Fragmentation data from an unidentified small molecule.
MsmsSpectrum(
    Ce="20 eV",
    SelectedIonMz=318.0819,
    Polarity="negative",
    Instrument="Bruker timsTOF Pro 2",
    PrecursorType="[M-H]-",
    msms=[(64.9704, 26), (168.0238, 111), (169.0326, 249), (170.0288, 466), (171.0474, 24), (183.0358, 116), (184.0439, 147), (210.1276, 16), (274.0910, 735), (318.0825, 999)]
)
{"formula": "C16H17NO4S", "groups": "carboxylic acid, sulfonamide, benzene ring", "smiles": "Cc1ccc(C)c(S(=O)(=O)NCc2ccc(C(=O)O)cc2)c1"}
